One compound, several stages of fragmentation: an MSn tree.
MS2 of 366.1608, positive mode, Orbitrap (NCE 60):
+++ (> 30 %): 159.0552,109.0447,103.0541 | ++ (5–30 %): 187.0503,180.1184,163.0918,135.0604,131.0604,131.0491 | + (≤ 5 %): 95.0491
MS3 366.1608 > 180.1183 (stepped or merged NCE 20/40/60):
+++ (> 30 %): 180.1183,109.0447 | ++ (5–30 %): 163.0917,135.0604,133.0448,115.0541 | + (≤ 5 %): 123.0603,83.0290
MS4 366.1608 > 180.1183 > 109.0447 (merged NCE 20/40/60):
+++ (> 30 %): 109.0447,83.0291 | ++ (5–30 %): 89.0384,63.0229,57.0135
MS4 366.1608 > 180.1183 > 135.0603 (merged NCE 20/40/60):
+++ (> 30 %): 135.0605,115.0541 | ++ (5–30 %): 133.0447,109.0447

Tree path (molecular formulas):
C21H21FN3O2+ -(C10H6N2O2)-> C11H15FN+ -(C4H9N)-> C7H6F+
C21H21FN3O2+ -(C10H6N2O2)-> C11H15FN+ -(C2H7N)-> C9H8F+
adduct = [M+H]+
formula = C21H20FN3O2
smiles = c1cc(F)ccc1CC1CCCN1C(=O)Cc1n[nH]c(=O)c2ccccc12
